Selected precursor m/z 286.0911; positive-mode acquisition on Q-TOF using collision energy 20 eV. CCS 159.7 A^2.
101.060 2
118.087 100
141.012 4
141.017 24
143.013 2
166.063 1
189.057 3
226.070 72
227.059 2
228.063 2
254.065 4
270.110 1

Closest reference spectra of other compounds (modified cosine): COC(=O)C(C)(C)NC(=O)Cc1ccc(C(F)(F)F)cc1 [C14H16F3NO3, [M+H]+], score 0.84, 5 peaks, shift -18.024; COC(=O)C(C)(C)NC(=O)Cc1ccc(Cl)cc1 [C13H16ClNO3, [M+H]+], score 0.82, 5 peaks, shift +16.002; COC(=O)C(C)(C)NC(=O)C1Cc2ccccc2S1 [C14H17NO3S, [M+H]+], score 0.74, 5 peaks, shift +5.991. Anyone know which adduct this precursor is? [M+H]+. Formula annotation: C13H16FNO3S. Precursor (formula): C13H17FNO3S+. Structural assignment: c1cc(SCC(=O)NC(C)(C)C(=O)OC)ccc1F.
